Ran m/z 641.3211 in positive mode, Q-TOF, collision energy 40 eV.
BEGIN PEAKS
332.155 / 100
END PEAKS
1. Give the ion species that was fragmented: [2M+Na]+
2. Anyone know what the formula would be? C16H21F2N3O
3. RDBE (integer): 7
